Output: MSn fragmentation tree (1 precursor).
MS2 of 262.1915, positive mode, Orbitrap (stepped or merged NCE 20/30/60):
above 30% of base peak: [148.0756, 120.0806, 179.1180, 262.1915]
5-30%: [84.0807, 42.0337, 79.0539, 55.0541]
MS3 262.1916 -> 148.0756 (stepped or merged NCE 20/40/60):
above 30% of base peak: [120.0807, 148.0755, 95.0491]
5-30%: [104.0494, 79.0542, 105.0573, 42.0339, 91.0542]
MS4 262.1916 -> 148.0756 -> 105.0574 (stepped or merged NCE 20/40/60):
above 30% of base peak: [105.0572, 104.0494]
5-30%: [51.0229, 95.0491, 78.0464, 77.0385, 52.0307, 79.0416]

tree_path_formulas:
C15H24N3O+ -(C6H14N2)-> C9H10NO+ -(C2H3O)-> C7H7N+
adduct	[M+H]+
formula	C15H23N3O
smiles	CN(C)c1cccc(C(=O)N(C)C2CCNCC2)c1
